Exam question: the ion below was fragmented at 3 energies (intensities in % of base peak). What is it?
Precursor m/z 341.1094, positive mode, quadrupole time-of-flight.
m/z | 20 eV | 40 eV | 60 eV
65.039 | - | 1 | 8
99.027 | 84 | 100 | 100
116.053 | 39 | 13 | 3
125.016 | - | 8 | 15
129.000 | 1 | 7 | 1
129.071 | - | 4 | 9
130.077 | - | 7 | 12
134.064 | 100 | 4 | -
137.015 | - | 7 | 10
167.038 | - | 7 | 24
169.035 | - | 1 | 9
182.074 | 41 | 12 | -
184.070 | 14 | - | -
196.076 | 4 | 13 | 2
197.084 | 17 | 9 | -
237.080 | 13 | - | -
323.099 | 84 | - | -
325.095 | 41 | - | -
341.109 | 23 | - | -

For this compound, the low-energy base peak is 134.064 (C5H12NOS+) and the high-energy base peak is 99.027 (C5H7S+).
Adduct: [M+H]+
Which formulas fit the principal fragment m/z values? 323.099 C16H20ClN2OS+, 237.080 C12H14ClN2O+, 197.084 C10H14ClN2+, 182.074 C10H13ClN+, 167.038 C8H8ClN2+, 134.064 C5H12NOS+, 130.077 C10H10+, 125.016 C7H6Cl+
Candidate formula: C16H21ClN2O2S
Top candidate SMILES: O=C(NCC1(O)CCSC1)NCC1(c2ccc(Cl)cc2)CC1
